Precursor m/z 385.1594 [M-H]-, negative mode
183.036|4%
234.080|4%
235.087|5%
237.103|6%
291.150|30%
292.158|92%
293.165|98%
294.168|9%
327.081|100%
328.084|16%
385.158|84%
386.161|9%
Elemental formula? C21H26N2O3S. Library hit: N-[3-(3-tert-butyl-2,3-dihydro-1H-indole-1-carbonyl)phenyl]ethane-1-sulfonamide. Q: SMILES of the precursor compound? C(=O)(c1cccc(NS(=O)(=O)CC)c1)N1CC(C(C)(C)C)c2ccccc21. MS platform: Bruker timsTOF Pro 2. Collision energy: 40 eV. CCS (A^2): 193.5.
